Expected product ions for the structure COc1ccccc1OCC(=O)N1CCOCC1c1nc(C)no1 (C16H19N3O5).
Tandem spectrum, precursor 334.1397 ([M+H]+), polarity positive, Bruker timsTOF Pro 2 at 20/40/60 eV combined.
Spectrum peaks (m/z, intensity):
334.1408 19 C16H20N3O5+
250.1079 31 C13H16NO4+
221.0924 2
210.0880 4 C9H12N3O3+
182.0930 24 C8H12N3O2+
170.0932 2 C7H12N3O2+
141.0665 3 C6H9N2O2+
137.0603 59 C8H9O2+
127.0634 11 C6H9NO2+
122.0368 100 C5H4N3O+
121.0291 26 C7H5O2+
109.0658 6 C7H9O+
109.0289 2 C6H5O2+
107.0498 2 C7H7O+
98.0608 10 C5H8NO+
86.0609 13 C4H8NO+
79.0547 3 C6H7+
77.0394 13 C6H5+
70.0295 2 C3H4NO+
69.0456 2 C3H5N2+
Collision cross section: 176.7
